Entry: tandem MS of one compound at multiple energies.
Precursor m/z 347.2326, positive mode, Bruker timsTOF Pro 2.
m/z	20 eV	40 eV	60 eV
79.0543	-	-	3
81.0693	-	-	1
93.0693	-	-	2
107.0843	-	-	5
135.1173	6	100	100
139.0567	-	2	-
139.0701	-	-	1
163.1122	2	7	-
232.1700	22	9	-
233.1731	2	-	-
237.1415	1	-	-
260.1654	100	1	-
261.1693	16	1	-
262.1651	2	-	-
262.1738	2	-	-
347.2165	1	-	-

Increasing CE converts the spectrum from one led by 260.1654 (C16H22NO2+) to one led by 135.1173 (C10H15+).
1. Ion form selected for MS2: [M+H]+
2. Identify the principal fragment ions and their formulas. 260.1654 C16H22NO2+, 232.1700 C15H22NO+, 135.1173 C10H15+
3. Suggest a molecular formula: C20H30N2O3
4. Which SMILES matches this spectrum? O=C(C1CCCN1C(=O)C12CC3CC(CC(C3)C1)C2)N1CCC(O)C1
5. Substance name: (3S)-1-[1-(adamantane-1-carbonyl)pyrrolidine-2-carbonyl]pyrrolidin-3-ol
